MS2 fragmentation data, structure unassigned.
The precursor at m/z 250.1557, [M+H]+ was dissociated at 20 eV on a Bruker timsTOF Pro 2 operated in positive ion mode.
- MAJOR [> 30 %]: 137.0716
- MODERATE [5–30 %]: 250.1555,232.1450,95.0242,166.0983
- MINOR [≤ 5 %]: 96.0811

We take [M+H]+, so the intact neutral weighs 250.1557 - 1.0073 = 249.1484 Da.
Against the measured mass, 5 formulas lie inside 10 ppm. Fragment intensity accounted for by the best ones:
C13H19N3O2 +2.8 ppm, 100%
C11H24NO3P -3.8 ppm, 100%
C12H24ClNO2 -4.5 ppm, 98%
C8H20ClN7 +6.2 ppm, 83%
Equal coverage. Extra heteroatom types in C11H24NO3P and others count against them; C13H19N3O2 stands (+2.8 ppm, RDBE 6).
So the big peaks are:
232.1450 C13H18N3O+, loss of water (H2O)
166.0983 C8H12N3O+, loss of C5H8O
137.0716 C7H9N2O+, loss of C6H11NO
95.0242 C4H3N2O+, loss of C9H17NO
Candidate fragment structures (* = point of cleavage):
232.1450 *C1CN(C(=O)c2ccn(C(C)C)n2)CC12CC2
137.0716 *C(=O)c1ccn(C(C)C)n1
95.0242 *C(=O)c1ccn(*)n1
Note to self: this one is CC(C)n1ccc(C(=O)N2CC(O)C3(CC3)C2)n1, C13H19N3O2.
